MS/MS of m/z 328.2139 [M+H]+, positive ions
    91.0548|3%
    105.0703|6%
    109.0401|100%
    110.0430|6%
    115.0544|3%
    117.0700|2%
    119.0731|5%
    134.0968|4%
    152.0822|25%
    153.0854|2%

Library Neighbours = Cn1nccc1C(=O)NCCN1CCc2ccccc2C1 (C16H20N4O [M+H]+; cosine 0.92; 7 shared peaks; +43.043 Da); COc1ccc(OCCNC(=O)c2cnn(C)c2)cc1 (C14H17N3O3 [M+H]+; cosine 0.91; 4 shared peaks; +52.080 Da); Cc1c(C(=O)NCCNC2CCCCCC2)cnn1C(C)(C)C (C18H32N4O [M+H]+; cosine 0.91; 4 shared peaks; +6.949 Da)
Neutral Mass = 327.2059
Formula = C18H25N5O
Fragments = 152.0822 C7H10N3O+, 109.0401 C5H5N2O+, 105.0703 C8H9+
Name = 1-methyl-N-[2-(4-methyl-2-phenylpiperazin-1-yl)ethyl]-1H-pyrazole-5-carboxamide
Smiles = CN1CCN(CCNC(=O)c2ccnn2C)C(c2ccccc2)C1
Instrument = Bruker timsTOF Pro 2
Collision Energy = 60 eV
Ccs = 178.3
